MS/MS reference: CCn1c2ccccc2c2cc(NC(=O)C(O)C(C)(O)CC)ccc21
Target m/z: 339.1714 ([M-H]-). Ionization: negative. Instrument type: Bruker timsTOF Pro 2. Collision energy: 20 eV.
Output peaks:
|mass/charge|Height %|label|
|:-:|:-:|:-:|
|180.0692|3|C12H8N2-|
|209.1090|23|C14H13N2-|
|220.0652|3|C14H8N2O-|
|237.1037|5|C15H13N2O-|
|249.1035|9|C16H13N2O-|
|267.1140|100|C16H15N2O2-|
|339.1725|17|C20H23N2O3-|
CCS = 190.1
